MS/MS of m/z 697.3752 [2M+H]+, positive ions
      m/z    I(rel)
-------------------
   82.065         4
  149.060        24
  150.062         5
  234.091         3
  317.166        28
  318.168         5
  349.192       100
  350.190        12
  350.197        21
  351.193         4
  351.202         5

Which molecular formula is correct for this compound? C22H24N2O2
Record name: 2-{1-[3-(methoxymethyl)benzoyl]piperidin-4-yl}-1H-indole
Report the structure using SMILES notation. C1(c2cc3ccccc3[nH]2)CCN(C(=O)c2cccc(COC)c2)CC1
MS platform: Bruker timsTOF Pro 2
CE: 40 eV
CCS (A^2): 267.7
